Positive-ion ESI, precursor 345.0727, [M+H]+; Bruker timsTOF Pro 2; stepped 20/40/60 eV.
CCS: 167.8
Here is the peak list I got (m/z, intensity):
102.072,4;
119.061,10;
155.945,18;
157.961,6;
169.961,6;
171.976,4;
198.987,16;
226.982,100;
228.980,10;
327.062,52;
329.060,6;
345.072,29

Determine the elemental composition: C13H18BrFN4O. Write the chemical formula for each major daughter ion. 327.062 C13H17BrFN4+; 226.982 C8H8BrN2O+; 198.987 C7H8BrN2+; 102.072 C5H9FN+. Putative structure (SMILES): CN(C)c1ncc(Br)cc1C(=O)NCC1CC(F)CN1.
